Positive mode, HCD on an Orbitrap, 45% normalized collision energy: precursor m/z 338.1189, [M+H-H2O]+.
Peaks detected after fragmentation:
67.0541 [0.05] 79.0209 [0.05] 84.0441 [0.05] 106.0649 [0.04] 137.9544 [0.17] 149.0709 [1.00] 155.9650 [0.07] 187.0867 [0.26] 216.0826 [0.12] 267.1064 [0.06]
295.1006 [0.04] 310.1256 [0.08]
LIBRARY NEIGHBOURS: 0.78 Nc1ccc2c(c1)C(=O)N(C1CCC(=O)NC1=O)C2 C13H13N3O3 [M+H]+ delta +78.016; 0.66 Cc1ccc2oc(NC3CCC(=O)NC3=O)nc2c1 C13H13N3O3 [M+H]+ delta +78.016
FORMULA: C20H18FNO4
PRECURSOR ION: C20H17FNO3+
FRAGMENTS: 267.1064 C17H14FNO+, 216.0826 C13H11FNO+, 84.0441 C4H6NO+
CLASS: Benzene and substituted derivatives / Biphenyls and derivatives
GROUPS: carboxylic acid; amide; methoxy; benzene ring; aryl fluoride
SMILES: COc1cccc(-c2ccc(NC(=O)C3=C(C(=O)O)CCC3)c(F)c2)c1
NAME: Vidofludimus
